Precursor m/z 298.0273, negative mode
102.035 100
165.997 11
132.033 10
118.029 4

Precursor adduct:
[M-H]-
Top-ranked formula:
C14H9N3O3S
Give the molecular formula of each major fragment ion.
165.997 C7H4NO2S-; 132.033 C7H4N2O-; 118.029 C7H4NO-; 102.035 C7H4N-
Inferred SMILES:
N#Cc1cccc(S(=O)(=O)Nc2noc3ccccc23)c1
Instrument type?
Bruker timsTOF Pro 2
Collision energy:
40 eV
Collision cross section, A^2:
174.5
